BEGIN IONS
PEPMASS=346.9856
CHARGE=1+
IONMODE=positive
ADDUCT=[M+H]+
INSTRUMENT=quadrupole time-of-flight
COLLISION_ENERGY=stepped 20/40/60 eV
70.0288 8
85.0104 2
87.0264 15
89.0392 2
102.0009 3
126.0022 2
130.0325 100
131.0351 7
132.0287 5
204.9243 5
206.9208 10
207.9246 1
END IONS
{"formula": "C12H12BrFN2O2S", "precursor_ion": "C12H13BrFN2O2S+", "fragments": "130.0325 C5H8NOS+, 102.0009 C3H4NOS+, 87.0264 C4H7S+, 70.0288 C3H4NO+", "name": "N-(5-bromo-2-fluorophenyl)-2-oxo-2-(thiomorpholin-4-yl)acetamide", "smiles": "O=C(Nc1cc(Br)ccc1F)C(=O)N1CCSCC1"}
